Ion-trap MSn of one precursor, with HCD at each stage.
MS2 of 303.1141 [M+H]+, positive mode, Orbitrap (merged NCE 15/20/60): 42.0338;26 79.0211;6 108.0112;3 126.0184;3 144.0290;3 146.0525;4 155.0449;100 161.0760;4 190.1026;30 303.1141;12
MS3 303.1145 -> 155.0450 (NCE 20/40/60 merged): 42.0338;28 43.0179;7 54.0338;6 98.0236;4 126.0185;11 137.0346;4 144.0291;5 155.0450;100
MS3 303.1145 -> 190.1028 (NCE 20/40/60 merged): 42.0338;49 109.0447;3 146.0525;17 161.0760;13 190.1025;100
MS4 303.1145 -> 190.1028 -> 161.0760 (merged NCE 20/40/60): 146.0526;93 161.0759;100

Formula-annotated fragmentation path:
C16H16FN2O3+ -(C10H9F)-> C6H7N2O3+
C16H16FN2O3+ -(C4H3NO3)-> C12H13FN+ -(CH3N)-> C11H10F+
- Elemental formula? C16H15FN2O3
- Structure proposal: O=C(O)c1coc(CN2CC=C(c3ccc(F)cc3)CC2)n1
